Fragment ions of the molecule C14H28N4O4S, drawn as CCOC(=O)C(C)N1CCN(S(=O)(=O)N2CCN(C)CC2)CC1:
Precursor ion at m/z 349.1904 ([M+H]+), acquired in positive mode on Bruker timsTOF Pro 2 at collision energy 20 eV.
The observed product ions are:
349.191 95
275.155 4
249.091 62
221.097 6
185.130 22
163.054 100
99.093 6
Collision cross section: 182.6
